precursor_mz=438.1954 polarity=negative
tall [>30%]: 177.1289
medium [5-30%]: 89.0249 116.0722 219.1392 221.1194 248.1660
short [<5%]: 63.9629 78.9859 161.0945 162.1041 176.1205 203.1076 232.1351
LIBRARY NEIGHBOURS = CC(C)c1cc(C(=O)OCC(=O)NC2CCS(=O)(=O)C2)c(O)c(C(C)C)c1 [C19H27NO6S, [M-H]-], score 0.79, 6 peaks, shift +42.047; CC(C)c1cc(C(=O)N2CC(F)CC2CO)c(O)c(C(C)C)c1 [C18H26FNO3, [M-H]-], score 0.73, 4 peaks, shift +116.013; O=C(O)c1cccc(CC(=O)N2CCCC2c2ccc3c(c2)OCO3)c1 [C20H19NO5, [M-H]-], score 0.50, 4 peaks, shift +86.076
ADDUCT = [M-H]-
CANDIDATE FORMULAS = C22H33NO6S (-0.4 ppm), C20H27F2N5O4 (-1.0 ppm), C18H35ClN3O5P (+5.4 ppm); 123 CHNOPSFCl formulas within 10 ppm
FORMULA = C22H33NO6S
GROUPS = ester, amide, sulfone, phenol, benzene ring
SMILES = CCN(C(=O)C(C)OC(=O)c1cc(C(C)C)cc(C(C)C)c1O)C1CCS(=O)(=O)C1
INSTRUMENT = Bruker timsTOF Pro 2
COLLISION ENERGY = 60 eV
CCS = 207.6
